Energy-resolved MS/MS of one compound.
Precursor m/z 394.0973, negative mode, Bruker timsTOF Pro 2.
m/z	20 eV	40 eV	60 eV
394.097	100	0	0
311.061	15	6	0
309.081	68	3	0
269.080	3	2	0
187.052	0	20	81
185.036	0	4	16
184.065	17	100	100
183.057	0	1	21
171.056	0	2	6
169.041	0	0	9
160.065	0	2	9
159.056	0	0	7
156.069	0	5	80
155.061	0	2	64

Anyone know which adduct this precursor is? [M-H]-. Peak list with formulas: 311.061 C17H12ClN2O2-, 187.052 C10H7N2O2-, 185.036 C10H5N2O2-, 183.057 C11H7N2O-, 156.069 C10H8N2-, 155.061 C10H7N2-. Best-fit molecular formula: C21H18ClN3O3. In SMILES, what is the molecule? Cc1cc(C(=O)Nc2ccc3c(c2)CCC(=O)N3Cc2ccc(Cl)cc2)on1.
